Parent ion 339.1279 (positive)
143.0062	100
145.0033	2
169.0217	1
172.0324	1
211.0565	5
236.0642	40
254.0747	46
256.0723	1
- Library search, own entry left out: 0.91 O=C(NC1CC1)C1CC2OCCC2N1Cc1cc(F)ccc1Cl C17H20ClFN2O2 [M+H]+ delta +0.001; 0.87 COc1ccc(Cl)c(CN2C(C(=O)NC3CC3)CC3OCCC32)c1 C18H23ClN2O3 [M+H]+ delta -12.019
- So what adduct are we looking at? [M+H]+
- Computed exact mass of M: 338.1197
- Candidate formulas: C17H20ClFN2O2 (+2.6 ppm), C10H22N6O3S2 (+3.4 ppm), C11H20F5N2O2P (+7.0 ppm); 72 CHNOPSFCl formulas within 10 ppm
- Composition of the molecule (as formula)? C17H20ClFN2O2
- Give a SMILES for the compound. O=C(NC1CC1)C1CC2OCCC2N1Cc1cccc(F)c1Cl
- MS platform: Bruker timsTOF Pro 2
- Energy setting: 40 eV
- Collision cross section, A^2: 172.1
